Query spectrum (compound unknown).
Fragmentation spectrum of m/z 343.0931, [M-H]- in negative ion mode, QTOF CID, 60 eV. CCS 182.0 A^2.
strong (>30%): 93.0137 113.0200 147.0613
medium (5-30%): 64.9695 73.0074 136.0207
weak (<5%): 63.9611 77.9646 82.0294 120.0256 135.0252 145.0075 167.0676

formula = C15H18F2N2O3S
smiles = CC(C)(C)C(NS(=O)(=O)Cc1ccon1)c1ccc(F)cc1F
